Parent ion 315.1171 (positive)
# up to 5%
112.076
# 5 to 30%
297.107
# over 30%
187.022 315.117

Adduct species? [M+H]+
What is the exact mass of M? 314.1089
Neutral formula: C17H18N2O2S
Characteristic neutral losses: H2O (water) to 297.107
Structure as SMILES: C1(NC(=O)c2cscc2-c2ccccc2)CCCN(C)C1=O
Identified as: N-(1-methyl-2-oxopiperidin-3-yl)-4-phenylthiophene-3-carboxamide
Instrument: Bruker timsTOF Pro 2
Which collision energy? 20 eV
CCS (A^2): 167.6
